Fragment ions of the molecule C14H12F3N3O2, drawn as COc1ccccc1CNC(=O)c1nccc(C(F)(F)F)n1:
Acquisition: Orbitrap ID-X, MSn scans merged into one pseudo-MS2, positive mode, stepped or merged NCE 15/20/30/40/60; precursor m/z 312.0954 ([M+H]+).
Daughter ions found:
S > 30 %: [65.0385 [C5H5+],91.0541 [C7H7+],121.0645 [C8H9O+]]
M 5–30 %: [93.0697 [C7H9+],109.0646 [C7H9O+],119.0602,125.0708]
W ≤ 5 %: [63.0228 [C5H3+]]
